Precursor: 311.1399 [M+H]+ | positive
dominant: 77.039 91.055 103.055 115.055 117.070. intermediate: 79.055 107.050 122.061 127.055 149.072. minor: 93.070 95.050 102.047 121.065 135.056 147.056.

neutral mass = 310.1317
candidate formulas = C18H18N2O3 (+2.8 ppm), C8H16F2N8O3 (+4.1 ppm), C18H18F4 (-5.9 ppm), C11H23FN4OS2 (+9.3 ppm), C15H19F5O (-9.6 ppm); 39 CHNOPSFCl formulas within 10 ppm
formula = C18H18N2O3
fragments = 117.070 C9H9+; 115.055 C9H7+; 103.055 C8H7+
smiles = Cc1cc(-c2noc(CC(O)Cc3ccccc3)n2)ccc1O
instrument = Bruker timsTOF Pro 2
collision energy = 60 eV
ccs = 171.1
